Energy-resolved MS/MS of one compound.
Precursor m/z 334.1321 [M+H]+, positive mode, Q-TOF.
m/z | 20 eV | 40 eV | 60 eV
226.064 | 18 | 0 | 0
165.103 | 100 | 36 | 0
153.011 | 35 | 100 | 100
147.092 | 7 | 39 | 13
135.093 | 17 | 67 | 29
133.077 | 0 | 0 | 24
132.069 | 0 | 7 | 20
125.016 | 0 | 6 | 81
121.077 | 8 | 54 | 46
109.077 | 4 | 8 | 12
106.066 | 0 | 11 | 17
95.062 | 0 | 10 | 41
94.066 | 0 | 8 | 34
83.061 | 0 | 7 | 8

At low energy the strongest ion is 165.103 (C9H13N2O+), but at high energy 153.011 (C8H6ClO+) outgrows it.
Fragmentation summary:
226.064 C11H13ClNO2+; 165.103 C9H13N2O+; 153.011 C8H6ClO+; 147.092 C9H11N2+; 135.093 C8H11N2+; 133.077 C8H9N2+; 125.016 C7H6Cl+; 121.077 C7H9N2+
So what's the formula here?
C17H20ClN3O2
What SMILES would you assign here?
Cc1ccc(C(=O)NC2CCOC(c3cnn(C)c3)C2)c(Cl)c1
Library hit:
2-chloro-4-methyl-N-[2-(1-methyl-1H-pyrazol-4-yl)oxan-4-yl]benzamide
